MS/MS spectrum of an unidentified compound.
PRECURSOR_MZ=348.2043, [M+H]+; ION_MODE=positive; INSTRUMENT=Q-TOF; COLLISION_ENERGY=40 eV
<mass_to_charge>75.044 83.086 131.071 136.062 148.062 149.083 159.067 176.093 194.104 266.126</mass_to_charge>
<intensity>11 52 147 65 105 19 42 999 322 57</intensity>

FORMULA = C17H25N5O3
SMILES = CC(OC1CCCCC1)C(=O)OCCCn1cnc2c(N)ncnc21
NAME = 3-(6-amino-9H-purin-9-yl)propyl 2-(cyclohexyloxy)propanoate
